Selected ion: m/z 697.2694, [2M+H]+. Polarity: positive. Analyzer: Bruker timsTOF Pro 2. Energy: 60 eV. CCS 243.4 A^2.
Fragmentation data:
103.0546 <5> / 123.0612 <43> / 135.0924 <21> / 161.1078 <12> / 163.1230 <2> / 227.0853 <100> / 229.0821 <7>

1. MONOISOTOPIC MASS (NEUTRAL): 348.1308
2. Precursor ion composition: C36H43F2N4O4S2+
3. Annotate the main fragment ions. 161.1078 C10H13N2+, 103.0546 C8H7+
4. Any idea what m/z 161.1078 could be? C10H13N2+
5. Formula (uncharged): C18H21FN2O2S
6. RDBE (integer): 9
7. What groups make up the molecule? aniline nitrogen; sulfonamide; benzene ring; aryl fluoride
8. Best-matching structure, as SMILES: Cc1ccc(NC(C)c2ccccc2F)cc1N1CCCS1(=O)=O
